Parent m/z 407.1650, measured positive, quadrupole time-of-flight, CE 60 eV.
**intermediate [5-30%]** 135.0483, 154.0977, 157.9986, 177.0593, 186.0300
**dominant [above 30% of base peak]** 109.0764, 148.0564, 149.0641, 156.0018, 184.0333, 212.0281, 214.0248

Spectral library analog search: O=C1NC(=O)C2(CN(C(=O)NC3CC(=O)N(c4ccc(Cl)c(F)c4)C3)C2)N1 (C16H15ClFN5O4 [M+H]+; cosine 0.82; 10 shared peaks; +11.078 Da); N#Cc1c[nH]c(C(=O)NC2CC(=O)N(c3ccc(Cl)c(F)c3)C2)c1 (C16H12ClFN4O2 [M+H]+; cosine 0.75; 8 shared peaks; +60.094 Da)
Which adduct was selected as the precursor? [M+H]+
What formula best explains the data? C20H24ClFN4O2
Can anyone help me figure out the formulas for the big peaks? 212.0281 C10H8ClFNO+; 184.0333 C9H8ClFN+; 156.0018 C7H4ClFN+; 154.0977 C7H12N3O+; 149.0641 C9H8FN+; 148.0564 C9H7FN+; 135.0483 C8H6FN+; 109.0764 C6H9N2+
Structure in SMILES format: Cc1nn(C(C)C)c(C)c1CC(=O)NC1CC(=O)N(c2ccc(Cl)c(F)c2)C1
